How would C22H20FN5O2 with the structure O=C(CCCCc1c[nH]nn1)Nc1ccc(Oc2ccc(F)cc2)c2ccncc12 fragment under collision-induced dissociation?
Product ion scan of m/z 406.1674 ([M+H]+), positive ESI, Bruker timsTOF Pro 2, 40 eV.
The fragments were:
82.0654 : 16 <C5H8N+>, 96.0805 : 8, 144.0687 : 24, 254.0853 : 12, 255.0937 : 100 <C15H12FN2O+>, 256.0928 : 26, 297.1054 : 9, 378.1614 : 16
Ion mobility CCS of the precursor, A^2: 197.6
